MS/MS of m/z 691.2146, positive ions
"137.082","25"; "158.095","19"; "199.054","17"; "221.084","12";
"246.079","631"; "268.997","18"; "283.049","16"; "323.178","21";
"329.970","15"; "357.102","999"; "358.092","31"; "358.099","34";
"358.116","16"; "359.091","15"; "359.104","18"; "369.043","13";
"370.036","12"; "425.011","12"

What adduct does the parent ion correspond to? [2M+Na]+. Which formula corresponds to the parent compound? C17H16F2N2O3. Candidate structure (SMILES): CC(NC(=O)c1ccc(F)c(COc2ccc(F)cc2)c1)C(N)=O. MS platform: Bruker timsTOF Pro 2. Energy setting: 60 eV. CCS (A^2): 243.5.
